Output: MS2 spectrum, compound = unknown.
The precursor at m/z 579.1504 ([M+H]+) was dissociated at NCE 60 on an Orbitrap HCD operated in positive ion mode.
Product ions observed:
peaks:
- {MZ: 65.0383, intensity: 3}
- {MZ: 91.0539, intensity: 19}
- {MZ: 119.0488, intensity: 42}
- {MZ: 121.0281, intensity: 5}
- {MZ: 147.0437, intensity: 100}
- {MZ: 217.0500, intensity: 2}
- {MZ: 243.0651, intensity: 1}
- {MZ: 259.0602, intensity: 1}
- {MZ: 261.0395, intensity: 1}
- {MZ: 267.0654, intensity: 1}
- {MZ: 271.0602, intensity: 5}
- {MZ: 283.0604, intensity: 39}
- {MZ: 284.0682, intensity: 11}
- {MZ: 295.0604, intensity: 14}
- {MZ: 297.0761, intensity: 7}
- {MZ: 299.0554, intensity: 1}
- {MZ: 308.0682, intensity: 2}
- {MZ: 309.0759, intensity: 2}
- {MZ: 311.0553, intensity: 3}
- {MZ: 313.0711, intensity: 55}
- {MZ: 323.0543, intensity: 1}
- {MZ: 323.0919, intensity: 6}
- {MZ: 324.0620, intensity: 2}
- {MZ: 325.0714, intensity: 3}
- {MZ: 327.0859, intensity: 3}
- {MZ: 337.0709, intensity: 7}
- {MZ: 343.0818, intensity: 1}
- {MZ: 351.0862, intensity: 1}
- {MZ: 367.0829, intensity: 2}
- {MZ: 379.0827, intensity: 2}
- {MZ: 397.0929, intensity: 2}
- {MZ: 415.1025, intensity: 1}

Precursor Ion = C30H27O12+
Fragments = 313.0711 C17H13O6+, 297.0761 C17H13O5+, 295.0604 C17H11O5+, 284.0682 C16H12O5+, 283.0604 C16H11O5+, 147.0437 C9H7O2+, 119.0488 C8H7O+, 91.0539 C7H7+
Formula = C30H26O12
Class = Phenylpropanoids and polyketides > Flavonoids
Np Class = Shikimates and Phenylpropanoids / Flavonoids / Flavones
Name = Vitexin 2''-O-p-coumarate
Smiles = O=C(C=Cc1ccc(O)cc1)OC1C(c2c(O)cc(O)c3c(=O)cc(-c4ccc(O)cc4)oc23)OC(CO)C(O)C1O
Main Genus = Trigonella
